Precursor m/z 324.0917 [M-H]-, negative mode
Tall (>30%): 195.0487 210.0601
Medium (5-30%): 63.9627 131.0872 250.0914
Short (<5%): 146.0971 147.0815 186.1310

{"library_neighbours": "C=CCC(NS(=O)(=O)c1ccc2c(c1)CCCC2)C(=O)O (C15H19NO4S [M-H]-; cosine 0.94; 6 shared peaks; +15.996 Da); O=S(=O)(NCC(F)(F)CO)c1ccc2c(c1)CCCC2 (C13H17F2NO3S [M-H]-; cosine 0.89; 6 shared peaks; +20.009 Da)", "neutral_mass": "325.0984", "formula": "C15H19NO5S", "groups": "carboxylic acid; sulfonamide; benzene ring", "smiles": "O=C(O)C1(NS(=O)(=O)c2ccc3c(c2)CCCC3)CCOC1", "instrument": "Bruker timsTOF Pro 2", "collision_energy": "40 eV", "ccs": "175.7"}
